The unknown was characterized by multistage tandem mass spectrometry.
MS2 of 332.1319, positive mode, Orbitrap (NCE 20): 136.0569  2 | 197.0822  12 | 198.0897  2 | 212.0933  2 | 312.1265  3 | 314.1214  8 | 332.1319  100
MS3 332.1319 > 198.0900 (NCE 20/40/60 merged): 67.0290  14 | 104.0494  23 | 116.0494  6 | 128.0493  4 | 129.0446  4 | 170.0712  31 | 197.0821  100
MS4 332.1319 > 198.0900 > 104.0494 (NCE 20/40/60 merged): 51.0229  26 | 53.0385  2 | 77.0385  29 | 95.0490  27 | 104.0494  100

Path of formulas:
C16H16F2N5O+ -(C5H6F2NO)-> C11H10N4+
Precursor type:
[M+H]+
What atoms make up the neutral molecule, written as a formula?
C16H15F2N5O
Structure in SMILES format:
Cn1nc(-c2ccccc2)c2c(NC(=O)C3CC3C(F)F)[nH]nc21
